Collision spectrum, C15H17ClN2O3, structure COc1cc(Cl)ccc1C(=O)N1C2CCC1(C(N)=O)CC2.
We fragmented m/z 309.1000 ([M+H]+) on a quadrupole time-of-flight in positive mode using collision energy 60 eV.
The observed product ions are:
30-100%: 125.9871 [C6H3ClO+],169.0055 [C8H6ClO2+],110.9999 [C6H4Cl+]
5-30%: 77.0385 [C6H5+],153.9817 [C7H3ClO2+]
CCS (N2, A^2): 168.1
